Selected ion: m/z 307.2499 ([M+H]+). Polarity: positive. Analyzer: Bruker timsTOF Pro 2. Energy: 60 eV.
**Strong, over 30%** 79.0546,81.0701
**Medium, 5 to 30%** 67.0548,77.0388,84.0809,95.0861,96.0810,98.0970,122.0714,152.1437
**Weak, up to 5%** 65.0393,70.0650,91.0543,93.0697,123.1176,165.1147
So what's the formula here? C17H30N4O
Please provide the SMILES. COCCC1(CN2CCC(n3cncn3)CC2)CCCCC1
